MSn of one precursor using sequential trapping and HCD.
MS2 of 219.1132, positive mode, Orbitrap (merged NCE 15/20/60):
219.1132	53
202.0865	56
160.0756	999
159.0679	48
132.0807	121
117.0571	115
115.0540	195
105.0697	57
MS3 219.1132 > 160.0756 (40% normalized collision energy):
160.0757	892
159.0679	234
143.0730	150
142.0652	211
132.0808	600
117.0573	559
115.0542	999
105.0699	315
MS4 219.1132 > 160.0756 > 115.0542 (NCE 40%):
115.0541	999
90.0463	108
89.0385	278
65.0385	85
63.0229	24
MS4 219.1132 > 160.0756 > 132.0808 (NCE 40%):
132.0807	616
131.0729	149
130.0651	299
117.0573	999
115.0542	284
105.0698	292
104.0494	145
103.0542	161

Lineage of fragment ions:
C12H15N2O2+ -(C2H5NO)-> C10H10NO+ -(CH3NO)-> C9H7+
C12H15N2O2+ -(C2H5NO)-> C10H10NO+ -(CO)-> C9H10N+
Adduct: [M+H]+
Formula: C12H14N2O2
Np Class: Alkaloids > Tryptophan alkaloids
Smiles: CC(=O)NCCc1c[nH]c2ccc(O)cc12
Name: N-Acetyl-5-hydroxytryptamine
Reported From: Homo sapiens
